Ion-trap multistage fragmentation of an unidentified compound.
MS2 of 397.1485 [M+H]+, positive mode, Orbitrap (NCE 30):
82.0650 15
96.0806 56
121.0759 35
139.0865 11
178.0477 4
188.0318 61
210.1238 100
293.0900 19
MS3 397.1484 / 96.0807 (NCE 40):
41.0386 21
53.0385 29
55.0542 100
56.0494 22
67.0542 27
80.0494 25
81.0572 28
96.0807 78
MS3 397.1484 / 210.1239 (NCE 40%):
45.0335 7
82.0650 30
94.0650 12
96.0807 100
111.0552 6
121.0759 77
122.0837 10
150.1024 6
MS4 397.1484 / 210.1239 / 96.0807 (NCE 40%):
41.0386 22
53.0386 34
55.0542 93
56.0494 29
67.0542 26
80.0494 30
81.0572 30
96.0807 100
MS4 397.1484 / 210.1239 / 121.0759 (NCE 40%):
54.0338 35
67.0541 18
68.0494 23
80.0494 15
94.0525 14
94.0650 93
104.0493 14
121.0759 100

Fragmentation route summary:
C18H20F3N4O3+, minus C12H10F3N3O3 gives C6H10N+
C18H20F3N4O3+, minus C8H4F3NO gives C10H16N3O2+, minus C4H6N2O2 gives C6H10N+
C18H20F3N4O3+, minus C8H4F3NO gives C10H16N3O2+, minus C3H7NO2 gives C7H9N2+
Question: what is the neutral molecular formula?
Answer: C18H19F3N4O3
Question: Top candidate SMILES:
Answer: COCc1nnc(C23CCC2CCN3C(=O)Cc2cc(C(F)(F)F)ccn2)o1
